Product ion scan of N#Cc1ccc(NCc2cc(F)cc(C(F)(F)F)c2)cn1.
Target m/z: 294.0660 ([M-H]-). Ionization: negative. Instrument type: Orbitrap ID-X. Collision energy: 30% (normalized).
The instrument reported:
LARGE (30-100%) | 103.030 [C6H3N2-]; 163.017 [C7H3F4-]; 294.065 [C14H8F4N3-]
MEDIUM (5-30%) | 118.041 [C6H4N3-]; 274.059 [C14H7F3N3-]
SMALL (0-5%) | 129.033; 190.028 [C8H4F4N-]; 245.033; 254.053 [C14H6F2N3-]; 265.039; 267.055 [C13H7F4N2-]; 277.039 [C14H5F4N2-]
